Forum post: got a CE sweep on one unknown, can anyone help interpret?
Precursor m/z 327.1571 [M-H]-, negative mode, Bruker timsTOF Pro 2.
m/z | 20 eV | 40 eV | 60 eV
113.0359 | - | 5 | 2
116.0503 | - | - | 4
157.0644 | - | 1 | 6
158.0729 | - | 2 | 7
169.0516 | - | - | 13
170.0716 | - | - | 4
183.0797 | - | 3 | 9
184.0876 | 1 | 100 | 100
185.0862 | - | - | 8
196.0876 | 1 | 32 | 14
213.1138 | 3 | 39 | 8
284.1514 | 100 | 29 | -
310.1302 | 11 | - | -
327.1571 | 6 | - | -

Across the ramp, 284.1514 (C15H18N5O-) is the base peak at the low end and 184.0876 (C11H10N3-) at the high end.
FRAGMENTS	310.1302 C16H16N5O2-; 284.1514 C15H18N5O-; 213.1138 C12H13N4-; 196.0876 C12H10N3-; 184.0876 C11H10N3-; 169.0516 C9H5N4-
FORMULA	C16H20N6O2
SMILES	CC(NC(N)=O)C(=O)N1CCCC1c1nc(-c2ccccc2)n[nH]1
NAME	{1-oxo-1-[2-(3-phenyl-1H-1,2,4-triazol-5-yl)pyrrolidin-1-yl]propan-2-yl}urea
